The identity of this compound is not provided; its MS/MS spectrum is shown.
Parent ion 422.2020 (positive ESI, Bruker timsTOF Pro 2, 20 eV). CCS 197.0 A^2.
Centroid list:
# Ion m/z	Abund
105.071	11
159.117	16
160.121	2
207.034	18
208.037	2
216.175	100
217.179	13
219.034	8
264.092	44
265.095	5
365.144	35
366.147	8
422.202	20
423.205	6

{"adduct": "[M+H]+", "precursor_ion": "C23H28N5OS+", "formula": "C23H27N5OS", "smiles": "CCN(Cc1nnc2n(C)c(=O)c3sccc3n12)C(Cc1ccc(C)cc1)C1CC1"}
